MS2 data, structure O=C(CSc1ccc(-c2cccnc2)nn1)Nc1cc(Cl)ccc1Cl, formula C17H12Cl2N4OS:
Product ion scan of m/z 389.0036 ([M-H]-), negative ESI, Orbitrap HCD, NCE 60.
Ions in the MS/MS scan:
56.9799 | 27 (C2HS-) / 126.9949 | 13 / 142.0656 | 9 / 159.9717 | 22 (C6H4Cl2N-) / 168.0560 | 32 / 171.0667 | 13 /
173.0296 | 12 / 176.9330 | 19 / 188.0281 | 100 (C9H6N3S-)
